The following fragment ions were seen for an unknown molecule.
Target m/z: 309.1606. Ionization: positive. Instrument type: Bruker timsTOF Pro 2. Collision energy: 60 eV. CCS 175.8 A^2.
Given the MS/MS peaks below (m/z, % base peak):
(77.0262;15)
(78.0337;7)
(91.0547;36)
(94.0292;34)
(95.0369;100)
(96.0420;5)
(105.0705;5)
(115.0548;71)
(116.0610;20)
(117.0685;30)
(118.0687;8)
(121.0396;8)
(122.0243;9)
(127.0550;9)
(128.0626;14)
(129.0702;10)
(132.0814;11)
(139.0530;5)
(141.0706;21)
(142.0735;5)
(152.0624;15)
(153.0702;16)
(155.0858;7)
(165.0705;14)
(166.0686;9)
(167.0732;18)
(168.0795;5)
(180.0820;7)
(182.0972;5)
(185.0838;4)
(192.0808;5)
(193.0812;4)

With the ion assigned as [M+H]+, the free molecule has mass 309.1606 - 1.0073 = 308.1533.
Neutral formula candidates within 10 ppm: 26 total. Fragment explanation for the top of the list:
C16H21FN2O3 -1.0 ppm, 70%
C19H20N2O2 +2.7 ppm, 84%
C12H17FN8O +7.7 ppm, 82%
C16H24N2O2S -8.2 ppm, 73%
Parsimony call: C19H20N2O2 (+2.7 ppm, RDBE 11) beats C12H17FN8O, which covers the fragments equally but needs more heteroatom kinds.
MS2 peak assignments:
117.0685 C9H9+, loss of C10H12N2O2
115.0548 C9H7+, loss of C10H14N2O2
95.0369 C5H5NO+, loss of C14H16NO
94.0292 C5H4NO+, loss of C14H17NO
91.0547 C7H7+, loss of C12H14N2O2; benzyl/tropylium
Proposed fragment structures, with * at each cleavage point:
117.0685 *CC1Cc2ccccc21
115.0548 *CC1Cc2ccccc21
95.0369 *Oc1cc(*)ccn1
94.0292 *Oc1cc(*)ccn1
Everything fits N-({bicyclo[4.2.0]octa-1,3,5-trien-7-yl}methyl)-2-cyclobutoxypyridine-4-carboxamide, C19H20N2O2, SMILES O=C(NCC1Cc2ccccc21)c1ccnc(OC2CCC2)c1.
